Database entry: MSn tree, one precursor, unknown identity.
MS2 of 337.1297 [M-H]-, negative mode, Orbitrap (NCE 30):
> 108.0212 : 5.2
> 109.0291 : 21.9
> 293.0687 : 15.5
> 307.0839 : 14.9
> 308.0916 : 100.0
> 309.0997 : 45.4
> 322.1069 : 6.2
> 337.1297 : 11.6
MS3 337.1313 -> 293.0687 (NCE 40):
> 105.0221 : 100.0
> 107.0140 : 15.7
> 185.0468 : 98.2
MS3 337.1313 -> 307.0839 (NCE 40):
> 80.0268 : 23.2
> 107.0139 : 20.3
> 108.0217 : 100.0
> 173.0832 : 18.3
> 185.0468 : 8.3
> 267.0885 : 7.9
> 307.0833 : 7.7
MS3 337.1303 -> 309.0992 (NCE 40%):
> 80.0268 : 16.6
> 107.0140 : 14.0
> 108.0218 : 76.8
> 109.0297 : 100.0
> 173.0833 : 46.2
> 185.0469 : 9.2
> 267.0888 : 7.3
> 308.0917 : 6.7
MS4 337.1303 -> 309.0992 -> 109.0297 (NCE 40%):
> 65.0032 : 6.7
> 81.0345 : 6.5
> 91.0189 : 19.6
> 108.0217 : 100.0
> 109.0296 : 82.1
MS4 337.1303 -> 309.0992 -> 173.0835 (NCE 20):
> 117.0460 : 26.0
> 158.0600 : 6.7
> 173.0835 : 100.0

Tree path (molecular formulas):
C18H17N4O3- -(C3H8)-> C15H9N4O3-
C18H17N4O3- -(C2H6)-> C16H11N4O3-
C18H17N4O3- -(C2H4)-> C16H13N4O3-
- What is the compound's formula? C18H18N4O3
- Which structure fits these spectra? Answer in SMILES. CCOc1ccc(C(=O)Nc2cccc(-c3ncn[nH]3)c2)cc1OC
